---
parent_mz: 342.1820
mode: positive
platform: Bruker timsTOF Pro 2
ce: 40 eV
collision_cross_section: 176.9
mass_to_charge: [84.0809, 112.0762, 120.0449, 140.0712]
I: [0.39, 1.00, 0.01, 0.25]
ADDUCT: [M+H]+
FRAGMENTS: 140.0712 C7H10NO2+, 112.0762 C6H10NO+, 84.0809 C5H10N+
DIAGNOSTIC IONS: 84.0809 = tetrahydropyridinium (piperidine type)
FORMULA: C19H23N3O3
NAME: 1-{2-[2-(1,3-benzoxazol-2-yl)piperidin-1-yl]-2-oxoethyl}piperidin-2-one
SMILES: O=C1CCCCN1CC(=O)N1CCCCC1c1nc2ccccc2o1
